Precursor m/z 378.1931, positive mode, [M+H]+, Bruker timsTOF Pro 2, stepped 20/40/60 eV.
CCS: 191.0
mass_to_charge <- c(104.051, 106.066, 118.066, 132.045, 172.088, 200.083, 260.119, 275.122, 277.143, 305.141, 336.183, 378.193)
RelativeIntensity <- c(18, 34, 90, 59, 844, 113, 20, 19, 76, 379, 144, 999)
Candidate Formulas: C21H23N5O2 (+1.7 ppm), C16H31F4NS2 (+6.4 ppm), C14H28N5O5P (+8.0 ppm); 61 CHNOPSFCl formulas within 10 ppm
Formula: C21H23N5O2
Fragments: 336.183 C19H22N5O+; 305.141 C18H17N4O+; 200.083 C11H10N3O+; 172.088 C10H10N3+; 132.045 C8H6NO+; 118.066 C8H8N+; 106.066 C7H8N+
Groups: amide; benzene ring
Smiles: Cn1c(CC(=O)Nc2cccc(CN(C)C(C)=O)c2)nnc1-c1ccccc1
